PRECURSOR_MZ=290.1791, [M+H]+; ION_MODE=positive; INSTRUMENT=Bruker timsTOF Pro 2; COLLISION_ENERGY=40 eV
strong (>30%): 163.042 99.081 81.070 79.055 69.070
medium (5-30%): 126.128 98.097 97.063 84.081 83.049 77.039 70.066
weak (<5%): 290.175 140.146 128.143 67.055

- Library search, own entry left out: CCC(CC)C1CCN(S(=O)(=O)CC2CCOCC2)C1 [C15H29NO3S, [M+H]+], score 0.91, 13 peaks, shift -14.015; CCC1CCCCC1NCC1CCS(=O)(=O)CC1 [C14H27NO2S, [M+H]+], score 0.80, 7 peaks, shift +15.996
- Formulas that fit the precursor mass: C14H25ClFN3 (-1.0 ppm), C14H27NO3S (+2.3 ppm), C9H22F3N5O2 (-2.5 ppm), C15H20FN5 (+5.4 ppm), C14H24FNO4 (+10.0 ppm); 7 CHNOPSFCl formulas within 10 ppm
- Which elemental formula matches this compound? C14H27NO3S
- Formula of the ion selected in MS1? C14H28NO3S+
- Candidate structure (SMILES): CCC1CCCCCN1S(=O)(=O)CC1CCOCC1
